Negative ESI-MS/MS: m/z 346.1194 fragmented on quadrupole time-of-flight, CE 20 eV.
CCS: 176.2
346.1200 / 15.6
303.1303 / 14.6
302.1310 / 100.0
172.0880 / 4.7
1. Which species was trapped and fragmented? [M-H]-
2. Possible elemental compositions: C11H27FN3O2PS2 (+0.1 ppm), C10H15F2N9O3 (+0.2 ppm), C20H17N3O3 (-0.9 ppm); 76 CHNOPSFCl formulas within 10 ppm
3. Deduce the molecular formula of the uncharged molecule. C20H17N3O3
4. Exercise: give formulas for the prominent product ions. 302.1310 C19H16N3O-; 172.0880 C10H10N3-
5. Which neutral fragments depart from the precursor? CO2 (carbon dioxide) to 302.1310
6. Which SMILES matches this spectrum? c1ccc(C)c(-n2nccc2NC(=O)C2Cc3ccccc3C(=O)O2)c1
